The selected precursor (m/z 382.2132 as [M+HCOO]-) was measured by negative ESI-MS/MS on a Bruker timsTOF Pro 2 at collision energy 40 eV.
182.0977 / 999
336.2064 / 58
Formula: C21H27N3O
Fragments: 336.2064 C21H26N3O-, 182.0977 C13H12N-
Neutral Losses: CH2O2 (formic acid from the adduct) to 336.2064
Name: 2-cyclopropyl-6-methyl-N-[(1-methylpiperidin-3-yl)methyl]quinoline-4-carboxamide
Smiles: Cc1ccc2nc(C3CC3)cc(C(=O)NCC3CCCN(C)C3)c2c1
